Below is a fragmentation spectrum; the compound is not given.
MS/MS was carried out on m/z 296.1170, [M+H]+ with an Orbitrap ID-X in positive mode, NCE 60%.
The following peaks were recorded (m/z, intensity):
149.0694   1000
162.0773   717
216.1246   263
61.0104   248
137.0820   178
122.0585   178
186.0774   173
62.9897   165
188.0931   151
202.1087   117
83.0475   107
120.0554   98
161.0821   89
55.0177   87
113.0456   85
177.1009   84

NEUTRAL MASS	295.1103
PRECURSOR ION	C12H18N5O2S+
FRAGMENTS	216.1246 C11H14N5+, 202.1087 C10H12N5+, 188.0931 C9H10N5+, 186.0774 C9H8N5+, 162.0773 C7H8N5+, 149.0694 C6H7N5+, 62.9897 CH3OS+, 61.0104 C2H5S+
FORMULA	C12H17N5O2S
RDBE	7
GROUPS	aniline nitrogen; pyrimidine
SMILES	CCCc1cc(N2CC(S(C)(=O)=O)C2)n2ncnc2n1
